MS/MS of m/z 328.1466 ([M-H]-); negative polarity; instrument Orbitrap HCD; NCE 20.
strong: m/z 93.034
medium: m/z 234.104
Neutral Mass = 329.1528
Formula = C21H19N3O
Fragments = 234.104 C15H12N3-; 93.034 C6H5O-
Smiles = N(c1ccccc1)c1nc2ccccc2n1CCOc1ccccc1
Name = N-[1-(2-phenoxyethyl)-1H-benzimidazol-2-yl]-N-phenylamine
